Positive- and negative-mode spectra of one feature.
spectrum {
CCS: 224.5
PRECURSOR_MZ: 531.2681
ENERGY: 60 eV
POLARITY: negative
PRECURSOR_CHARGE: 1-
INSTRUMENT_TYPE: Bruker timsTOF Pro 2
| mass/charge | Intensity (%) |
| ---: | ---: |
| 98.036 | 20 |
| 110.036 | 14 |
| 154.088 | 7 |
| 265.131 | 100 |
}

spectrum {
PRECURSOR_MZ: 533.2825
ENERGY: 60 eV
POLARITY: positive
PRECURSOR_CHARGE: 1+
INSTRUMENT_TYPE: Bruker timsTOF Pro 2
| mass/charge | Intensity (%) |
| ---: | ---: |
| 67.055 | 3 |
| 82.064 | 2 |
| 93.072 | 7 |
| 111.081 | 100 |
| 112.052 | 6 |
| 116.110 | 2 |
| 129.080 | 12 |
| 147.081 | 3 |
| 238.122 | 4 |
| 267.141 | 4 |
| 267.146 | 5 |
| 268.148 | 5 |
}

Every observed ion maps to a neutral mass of 266.1377 from 531.2681 as [2M-H]-; 266.1376 from 533.2825 as [2M+H]+.
1. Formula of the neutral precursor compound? C12H18N4O3
2. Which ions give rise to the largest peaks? from the [2M-H]- precursor, 265.131 C12H17N4O3-; 154.088 C8H12NO2-; 110.036 C4H4N3O-; 98.036 C3H4N3O-
3. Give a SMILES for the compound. CC1(C(=O)NCCc2n[nH]c(=O)[nH]2)CC2CCC1O2
